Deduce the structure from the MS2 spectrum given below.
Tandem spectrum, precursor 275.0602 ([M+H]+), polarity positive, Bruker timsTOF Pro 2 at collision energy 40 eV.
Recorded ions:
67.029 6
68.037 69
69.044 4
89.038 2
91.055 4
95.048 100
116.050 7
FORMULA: C12H10N4O2S
GROUPS: aniline nitrogen; nitrile; sulfonamide; benzene ring
SMILES: Cc1cc(C#N)ccc1S(=O)(=O)Nc1cnccn1
